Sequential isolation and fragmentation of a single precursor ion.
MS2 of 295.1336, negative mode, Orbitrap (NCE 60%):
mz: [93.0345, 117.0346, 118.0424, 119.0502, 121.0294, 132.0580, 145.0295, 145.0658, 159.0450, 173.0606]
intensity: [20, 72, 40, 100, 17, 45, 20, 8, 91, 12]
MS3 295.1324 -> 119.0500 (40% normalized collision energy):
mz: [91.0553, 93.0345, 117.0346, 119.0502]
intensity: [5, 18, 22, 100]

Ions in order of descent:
C19H19O3- -(C11H12O2)-> C8H7O-
Adduct: [M-H]-. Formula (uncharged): C19H20O3. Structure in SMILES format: O=C(C=Cc1ccc(O)cc1)CCCCc1ccc(O)cc1.
